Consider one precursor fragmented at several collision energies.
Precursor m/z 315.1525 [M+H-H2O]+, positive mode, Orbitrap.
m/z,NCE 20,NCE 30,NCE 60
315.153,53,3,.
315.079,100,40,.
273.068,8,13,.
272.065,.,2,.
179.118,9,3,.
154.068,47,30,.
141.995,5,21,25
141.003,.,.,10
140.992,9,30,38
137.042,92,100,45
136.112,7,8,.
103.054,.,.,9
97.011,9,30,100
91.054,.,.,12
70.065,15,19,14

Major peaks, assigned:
154.068 C8H12NS+; 137.042 C8H9S+; 97.011 C5H5S+; 91.054 C7H7+; 70.065 C4H8N+
Identify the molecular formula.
C18H24N2O2S
Proper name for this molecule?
3-{2-hydroxy-2-[(thiophen-3-yl)methyl]propyl}-1-(3-phenylpropyl)urea
Q: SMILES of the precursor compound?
CC(O)(CNC(=O)NCCCc1ccccc1)Cc1ccsc1
